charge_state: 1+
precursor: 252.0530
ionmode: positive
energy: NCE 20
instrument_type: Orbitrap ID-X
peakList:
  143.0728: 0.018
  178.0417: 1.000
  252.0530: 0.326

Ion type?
[M+H]+
Which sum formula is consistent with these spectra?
C11H10ClN3O2
Putative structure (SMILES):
c1c(Cl)cccc1-n1nnc(CC(=O)O)c1C
